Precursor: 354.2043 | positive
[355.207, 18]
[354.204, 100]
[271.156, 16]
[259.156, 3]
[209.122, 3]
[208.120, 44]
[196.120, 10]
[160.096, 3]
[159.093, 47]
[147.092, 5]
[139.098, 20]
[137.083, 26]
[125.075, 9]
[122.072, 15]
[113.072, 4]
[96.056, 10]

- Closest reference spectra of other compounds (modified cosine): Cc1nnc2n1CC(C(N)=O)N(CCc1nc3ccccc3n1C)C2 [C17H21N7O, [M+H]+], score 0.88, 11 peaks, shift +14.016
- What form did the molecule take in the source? [M+H]+
- what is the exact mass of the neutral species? 353.1964
- Write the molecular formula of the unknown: C18H23N7O
- RDB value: 11
- functional_groups: amide; tertiary amine; benzene ring; imidazole
- Structural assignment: CNC(=O)C1Cn2c(C)nnc2CN1CCc1nc2ccccc2n1C
- Which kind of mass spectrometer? Bruker timsTOF Pro 2
- Energy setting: 20/40/60 eV combined
- Collision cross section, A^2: 186.1
